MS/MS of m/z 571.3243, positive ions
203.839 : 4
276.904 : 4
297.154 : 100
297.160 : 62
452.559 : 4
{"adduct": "[2M+Na]+", "neutral_mass": "274.1681", "formula": "C16H22N2O2", "instrument": "Bruker timsTOF Pro 2", "collision_energy": "60 eV", "ccs": "236.1"}
